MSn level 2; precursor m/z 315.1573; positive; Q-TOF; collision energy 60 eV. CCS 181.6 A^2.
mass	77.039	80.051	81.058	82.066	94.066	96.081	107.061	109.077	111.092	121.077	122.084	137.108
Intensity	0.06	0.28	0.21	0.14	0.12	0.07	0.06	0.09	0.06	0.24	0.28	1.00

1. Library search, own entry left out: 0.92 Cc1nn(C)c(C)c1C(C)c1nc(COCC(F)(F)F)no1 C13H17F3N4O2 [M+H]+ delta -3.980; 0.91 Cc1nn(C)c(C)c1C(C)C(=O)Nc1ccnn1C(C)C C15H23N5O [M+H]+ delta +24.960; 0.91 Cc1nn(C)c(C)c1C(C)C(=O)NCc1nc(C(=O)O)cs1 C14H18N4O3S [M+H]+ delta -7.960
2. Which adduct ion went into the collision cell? [M+H]+
3. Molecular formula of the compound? C15H18N6O2
4. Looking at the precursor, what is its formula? C15H19N6O2+
5. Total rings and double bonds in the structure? 10
6. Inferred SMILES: COc1cnc(-c2noc(C(C)c3c(C)nn(C)c3C)n2)cn1
7. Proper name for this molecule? 2-methoxy-5-{5-[1-(1,3,5-trimethyl-1H-pyrazol-4-yl)ethyl]-1,2,4-oxadiazol-3-yl}pyrazine
